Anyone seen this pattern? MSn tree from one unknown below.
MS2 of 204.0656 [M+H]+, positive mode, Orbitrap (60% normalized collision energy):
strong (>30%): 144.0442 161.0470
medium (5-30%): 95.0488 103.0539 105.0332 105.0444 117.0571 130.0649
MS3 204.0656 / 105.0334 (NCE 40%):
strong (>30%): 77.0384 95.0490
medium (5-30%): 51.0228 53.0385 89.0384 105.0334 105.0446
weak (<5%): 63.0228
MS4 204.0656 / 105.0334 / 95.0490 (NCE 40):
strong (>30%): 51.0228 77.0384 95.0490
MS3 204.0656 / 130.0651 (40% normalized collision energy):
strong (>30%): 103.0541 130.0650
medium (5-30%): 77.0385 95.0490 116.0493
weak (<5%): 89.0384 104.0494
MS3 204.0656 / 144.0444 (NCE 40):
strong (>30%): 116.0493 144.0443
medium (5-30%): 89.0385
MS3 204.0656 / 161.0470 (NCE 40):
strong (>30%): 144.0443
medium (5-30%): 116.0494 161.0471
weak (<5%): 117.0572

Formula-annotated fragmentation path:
C11H10NO3+, minus C2H2O3 gives C9H8N+
C11H10NO3+, minus C2H4O2 gives C9H6NO+
C11H10NO3+, minus C2H3O gives C9H7NO2+
formula: C11H9NO3
smiles: O=C(O)Cc1cc(-c2ccccc2)on1
